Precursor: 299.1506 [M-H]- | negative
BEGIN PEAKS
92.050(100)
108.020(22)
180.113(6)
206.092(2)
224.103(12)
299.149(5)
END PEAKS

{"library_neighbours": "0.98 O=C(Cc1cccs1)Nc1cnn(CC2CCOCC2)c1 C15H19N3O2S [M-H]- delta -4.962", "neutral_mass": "300.1586", "candidate_formulas": "C11H21ClN8 (+0.4 ppm), C16H28OS2 (-0.9 ppm), C11H20F4N4O (+1.8 ppm), C16H20N4O2 (-2.5 ppm), C13H26F2O3S (+2.7 ppm); 14 CHNOPSFCl formulas within 5 ppm", "formula": "C16H20N4O2", "groups": "urea; benzene ring; pyrazole", "smiles": "O=C(Nc1ccccc1)Nc1cnn(CC2CCOCC2)c1", "instrument": "Orbitrap ID-X", "collision_energy": "20% (normalized)"}
